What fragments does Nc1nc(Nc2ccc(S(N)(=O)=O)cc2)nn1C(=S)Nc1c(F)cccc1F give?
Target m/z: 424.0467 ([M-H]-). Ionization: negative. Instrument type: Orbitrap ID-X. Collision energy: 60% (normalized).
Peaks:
# MAJOR
77.9651 [NO2S-]	117.0454	174.0780	196.0180	253.0503
# MODERATE
171.0230 [C6H7N2O2S-]	173.0702	176.0574	189.0650
# MINOR
78.9729 [HNO2S-]	79.9808 [H2NO2S-]	81.0202 [C2HN4-]	92.0502 [C6H6N-]	97.0389 [C2H3N5-]	181.0075
